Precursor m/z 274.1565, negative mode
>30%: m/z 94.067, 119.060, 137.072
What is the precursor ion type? [M-H]-. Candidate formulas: C15H21N3O2 (+1.5 ppm), C13H26NO3P (-4.6 ppm), C10H21F4N3O (+6.2 ppm); 8 CHNOPSFCl formulas within 10 ppm. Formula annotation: C15H21N3O2. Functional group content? amide, lactam, piperazine. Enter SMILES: C1C(=O)NC2CCCCC2N1C(=O)c1[nH]c(C)cc1C. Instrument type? Bruker timsTOF Pro 2. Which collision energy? 40 eV. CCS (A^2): 167.4.
